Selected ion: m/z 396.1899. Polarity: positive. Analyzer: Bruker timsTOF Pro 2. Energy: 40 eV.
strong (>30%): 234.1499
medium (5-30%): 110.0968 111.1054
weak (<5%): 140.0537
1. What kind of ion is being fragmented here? [M+Na]+
2. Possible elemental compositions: C13H33ClN5O3P (-0.7 ppm), C20H27N3O4 (+1.4 ppm), C15H33FNO6P (-6.1 ppm), C16H29FN5O2P (-9.7 ppm); 54 CHNOPSFCl formulas within 10 ppm
3. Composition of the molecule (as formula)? C20H27N3O4
4. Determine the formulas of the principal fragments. 234.1499 C14H20NO2+; 111.1054 C7H13N+; 110.0968 C7H12N+
5. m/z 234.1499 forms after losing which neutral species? C6H7N2NaO2
6. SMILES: COc1ccccc1OCCN1CCCCC1c1nnc(C2CCCO2)o1
